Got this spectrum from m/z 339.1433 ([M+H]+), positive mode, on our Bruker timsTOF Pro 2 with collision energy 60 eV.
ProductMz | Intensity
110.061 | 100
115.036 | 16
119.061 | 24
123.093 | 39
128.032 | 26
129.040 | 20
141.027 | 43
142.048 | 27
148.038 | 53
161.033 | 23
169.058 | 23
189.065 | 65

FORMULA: C16H17F3N4O
SMILES: Cc1cc(N(C)C(=O)Cn2nc(C(F)(F)F)c3c2CCC3)ccn1
